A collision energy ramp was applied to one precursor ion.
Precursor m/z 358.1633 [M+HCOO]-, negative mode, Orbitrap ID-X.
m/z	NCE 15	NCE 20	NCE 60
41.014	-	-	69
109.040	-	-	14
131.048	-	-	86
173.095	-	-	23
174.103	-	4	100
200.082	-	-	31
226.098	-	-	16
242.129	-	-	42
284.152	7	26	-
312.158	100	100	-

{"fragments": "312.158 C15H18N7O-, 242.129 C14H16N3O-, 226.098 C13H12N3O-, 200.082 C11H10N3O-", "formula": "C15H19N7O", "smiles": "CC(C)c1nc2ccc(NC(=O)CCCn3cnnn3)cc2[nH]1"}
